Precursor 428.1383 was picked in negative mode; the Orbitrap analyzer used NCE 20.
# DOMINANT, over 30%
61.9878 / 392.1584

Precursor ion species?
[M+Cl]-
Neutral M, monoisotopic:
393.1689
Suggest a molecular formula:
C22H23N3O4
Functional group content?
methoxy; aniline nitrogen; benzene ring; pyrimidine; alkyne
Resolved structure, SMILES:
C#Cc1cccc(Nc2ncnc3cc(OCCOC)c(OCCOC)cc23)c1
What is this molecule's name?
Erlotinib
